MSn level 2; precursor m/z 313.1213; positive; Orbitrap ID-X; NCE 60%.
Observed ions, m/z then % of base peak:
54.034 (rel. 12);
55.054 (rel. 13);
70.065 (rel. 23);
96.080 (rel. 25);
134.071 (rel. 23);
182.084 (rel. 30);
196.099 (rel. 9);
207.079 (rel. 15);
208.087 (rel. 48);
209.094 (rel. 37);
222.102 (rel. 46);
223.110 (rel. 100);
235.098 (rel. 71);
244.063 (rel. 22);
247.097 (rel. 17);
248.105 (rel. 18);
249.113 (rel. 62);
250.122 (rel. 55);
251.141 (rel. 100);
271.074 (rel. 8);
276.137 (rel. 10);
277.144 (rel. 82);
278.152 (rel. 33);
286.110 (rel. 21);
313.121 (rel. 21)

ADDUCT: [M+H]+
NEUTRAL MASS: 312.1142
PRECURSOR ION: C17H18ClN4+
FRAGMENTS: 277.144 C17H17N4+, 249.113 C15H13N4+, 235.098 C14H11N4+
NEUTRAL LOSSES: ClH (hydrogen chloride) to 277.144
DIAGNOSTIC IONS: 70.065 = pyrrolinium (proline/pyrrolidine immonium)
FORMULA: C17H17ClN4
RDBE: 11
GROUPS: benzene ring; pyrrolidine; pyrazole; pyrimidine; aryl chloride
SMILES: Cc1cc(N2CCCC2)n2ncc(-c3ccccc3Cl)c2n1
